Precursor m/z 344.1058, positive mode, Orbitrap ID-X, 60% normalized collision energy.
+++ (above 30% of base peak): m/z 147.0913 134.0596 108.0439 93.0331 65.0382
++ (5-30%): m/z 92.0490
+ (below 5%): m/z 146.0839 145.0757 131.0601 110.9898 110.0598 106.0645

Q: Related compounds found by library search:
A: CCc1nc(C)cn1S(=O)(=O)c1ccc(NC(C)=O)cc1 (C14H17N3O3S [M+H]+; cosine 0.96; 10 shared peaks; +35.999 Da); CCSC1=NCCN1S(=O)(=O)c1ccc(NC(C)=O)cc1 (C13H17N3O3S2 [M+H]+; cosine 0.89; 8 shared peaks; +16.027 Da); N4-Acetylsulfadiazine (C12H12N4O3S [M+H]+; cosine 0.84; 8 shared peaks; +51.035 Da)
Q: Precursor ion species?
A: [M+H]+
Q: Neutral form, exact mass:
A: 343.0991
Q: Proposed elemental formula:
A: C17H17N3O3S
Q: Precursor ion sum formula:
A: C17H18N3O3S+
Q: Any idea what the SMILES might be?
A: CC(=O)Nc1ccc(S(=O)(=O)n2cnc3cc(C)c(C)cc32)cc1
